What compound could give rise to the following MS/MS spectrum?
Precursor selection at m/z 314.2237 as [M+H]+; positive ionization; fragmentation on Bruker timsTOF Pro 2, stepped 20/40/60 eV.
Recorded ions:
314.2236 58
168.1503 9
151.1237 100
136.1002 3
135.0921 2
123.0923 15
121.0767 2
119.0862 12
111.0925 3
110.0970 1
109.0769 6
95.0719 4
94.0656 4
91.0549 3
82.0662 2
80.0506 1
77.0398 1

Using [M+H]+, the arithmetic 314.2237 - 1.0073 gives 313.2164 Da for M.
Taking C19H27N3O from the 11 candidates at 10 ppm (+3.2 ppm error, RDBE 8).
Main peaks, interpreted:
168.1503 C9H18N3+, loss of C10H10O
151.1237 C9H15N2+, loss of C10H13NO
136.1002 C8H12N2+, loss of C11H16NO
123.0923 C7H11N2+, loss of C12H17NO
119.0862 C9H11+, loss of C10H17N3O
111.0925 C6H11N2+, loss of C13H17NO
109.0769 C6H9N2+, loss of C13H19NO
94.0656 C6H8N+, loss of C13H20N2O
91.0549 C7H7+, loss of C12H21N3O; benzyl/tropylium
Substructures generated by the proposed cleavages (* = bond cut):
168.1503 *NC(C)Cc1c(C)nn(C)c1C
151.1237 *C(C)Cc1c(C)nn(C)c1C
123.0923 *Cc1c(C)nn(C)c1C
119.0862 *Cc1cc(C)ccc1C
The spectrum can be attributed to 2-(2,5-dimethylphenyl)-N-[1-(1,3,5-trimethyl-1H-pyrazol-4-yl)propan-2-yl]acetamide, C19H27N3O, c1cc(C)cc(CC(=O)NC(C)Cc2c(C)nn(C)c2C)c1C.
